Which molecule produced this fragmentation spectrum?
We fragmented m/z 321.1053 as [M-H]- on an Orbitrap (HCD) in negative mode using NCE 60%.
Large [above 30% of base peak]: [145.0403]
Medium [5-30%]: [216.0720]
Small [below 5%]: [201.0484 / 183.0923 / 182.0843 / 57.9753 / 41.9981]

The [M-H]- assignment implies a neutral mass of 321.1053 + 1.0073 = 322.1126 Da.
Neutral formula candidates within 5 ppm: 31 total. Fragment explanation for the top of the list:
C7H18F3N6O3P -1.3 ppm, 97%
C9H16F2N8OS -3.1 ppm, 100%
C11H14N8O4 -3.8 ppm, 95%
C19H18N2OS -4.4 ppm, 100%
Coverage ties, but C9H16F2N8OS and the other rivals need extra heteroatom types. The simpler C19H18N2OS is right (-4.4 ppm; RDBE 12).
Key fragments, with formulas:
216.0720 C12H12N2S-, loss of C7H5O
201.0484 C11H9N2S-, loss of C8H8O
41.9981 CNO-, loss of C18H17NS; cyanate
Substructures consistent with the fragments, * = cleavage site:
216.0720 *Nc1nc(-c2c(C)cc(C)cc2C)cs1
Annotated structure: INH6 (C19H18N2OS), Cc1cc(C)c(-c2csc(NC(=O)c3ccccc3)n2)c(C)c1
